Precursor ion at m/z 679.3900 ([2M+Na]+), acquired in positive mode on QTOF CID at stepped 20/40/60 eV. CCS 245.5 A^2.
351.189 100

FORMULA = C16H28N2O5
FRAGMENTS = 351.189 C16H28N2NaO5+
GROUPS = amide; lactam; alcohol; methoxy; piperidine
SMILES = COC1CCCCN(CC(=O)N2CCC(OCCO)CC2)C1=O
